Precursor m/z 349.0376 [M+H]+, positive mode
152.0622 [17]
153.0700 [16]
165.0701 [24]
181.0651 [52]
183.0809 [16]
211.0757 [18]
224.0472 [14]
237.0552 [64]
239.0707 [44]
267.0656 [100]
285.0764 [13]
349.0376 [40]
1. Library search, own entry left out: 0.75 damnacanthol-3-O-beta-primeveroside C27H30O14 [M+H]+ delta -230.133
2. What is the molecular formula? C16H12O7S
3. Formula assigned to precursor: C16H13O7S+
4. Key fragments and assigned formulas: 267.0656 C16H11O4+, 239.0707 C15H11O3+, 237.0552 C15H9O3+, 224.0472 C14H8O3+, 211.0757 C14H11O2+
5. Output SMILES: COc1ccc(-c2coc3cc(O)ccc3c2=O)cc1S(=O)(=O)O
6. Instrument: Orbitrap ID-X
7. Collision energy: stepped or merged NCE 20/30/60
